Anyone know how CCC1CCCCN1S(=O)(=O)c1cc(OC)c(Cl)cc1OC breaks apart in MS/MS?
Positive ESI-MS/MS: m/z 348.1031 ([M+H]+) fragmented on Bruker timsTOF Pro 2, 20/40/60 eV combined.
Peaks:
77.0386/49 84.0807/27 97.1012/24 108.0572/52 110.9999/32 112.1123/23
125.9871/33 141.0106/34 143.0262/36 159.0214/20 171.0207/40 187.0162/26
234.9831/95 264.0098/27 348.1033/100
CCS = 173.7
